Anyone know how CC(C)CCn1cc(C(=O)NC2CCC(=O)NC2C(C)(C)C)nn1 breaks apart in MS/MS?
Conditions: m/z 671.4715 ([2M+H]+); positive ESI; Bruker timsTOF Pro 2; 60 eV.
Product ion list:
masses: [84.045,98.060,154.123,166.098,181.134,183.124,318.228,336.239]
heights: [53,62,78,54,59,100,78,89]
CCS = 254.3
